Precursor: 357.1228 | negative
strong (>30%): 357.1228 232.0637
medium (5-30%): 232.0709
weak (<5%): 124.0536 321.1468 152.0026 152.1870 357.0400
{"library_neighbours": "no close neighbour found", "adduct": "[M-H]-", "formula": "C17H19ClN6O", "fragments": "321.1468 C17H17N6O-", "neutral_losses": "ClH (hydrogen chloride) to 321.1468", "smiles": "Cn1cc(C(=O)NCC2CCN(c3ncc(C#N)cc3Cl)CC2)cn1", "instrument": "Bruker timsTOF Pro 2", "collision_energy": "20 eV", "ccs": "193.9"}
